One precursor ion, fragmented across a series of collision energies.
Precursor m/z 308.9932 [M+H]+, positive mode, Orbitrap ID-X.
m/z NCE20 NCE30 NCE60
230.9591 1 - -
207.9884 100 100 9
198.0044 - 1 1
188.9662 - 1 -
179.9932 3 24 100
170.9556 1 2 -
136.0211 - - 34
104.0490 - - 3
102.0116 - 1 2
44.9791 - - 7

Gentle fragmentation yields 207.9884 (C9H6NOS2+) as the main ion, while stronger fragmentation makes 179.9932 (C8H6NS2+) the main ion.
1. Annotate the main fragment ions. 207.9884 C9H6NOS2+; 179.9932 C8H6NS2+; 136.0211 C7H6NS+
2. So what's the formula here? C11H8N4OS3
3. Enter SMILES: c1(NC(=O)CSc2nc3ccccc3s2)nncs1
